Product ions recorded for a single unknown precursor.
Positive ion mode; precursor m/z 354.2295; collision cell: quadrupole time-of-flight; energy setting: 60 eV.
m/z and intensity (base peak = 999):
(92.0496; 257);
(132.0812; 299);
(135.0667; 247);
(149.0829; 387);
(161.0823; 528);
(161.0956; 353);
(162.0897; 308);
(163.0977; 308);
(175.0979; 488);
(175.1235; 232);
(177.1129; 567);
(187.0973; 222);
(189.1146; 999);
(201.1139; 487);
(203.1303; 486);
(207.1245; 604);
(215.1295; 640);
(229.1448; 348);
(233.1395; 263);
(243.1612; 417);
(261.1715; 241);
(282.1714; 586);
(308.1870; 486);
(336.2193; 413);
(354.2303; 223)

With [M+H]+ as the ion type, we get M = 354.2295 - 1.0073 = 353.2222.
Of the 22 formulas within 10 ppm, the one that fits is C20H27N5O (+1.9 ppm, RDBE 10).
Reading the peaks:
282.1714 C16H20N5+, loss of C4H8O
215.1295 C12H15N4+, loss of C8H13NO
207.1245 C10H15N4O+, loss of C10H13N
189.1146 C10H13N4+, loss of C10H15NO
177.1129 C9H13N4+, loss of C11H15NO
175.0979 C9H11N4+, loss of C11H17NO
161.0823 C8H9N4+, loss of C12H19NO
Fragment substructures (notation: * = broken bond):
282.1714 *CN(*)c1cc(N2CCC(Cc3cccnc3)CC2)ncn1
Hit: [1-(6-{4-[(pyridin-3-yl)methyl]piperidin-1-yl}pyrimidin-4-yl)pyrrolidin-2-yl]methanol, C20H27N5O, OCC1CCCN1c1cc(N2CCC(Cc3cccnc3)CC2)ncn1
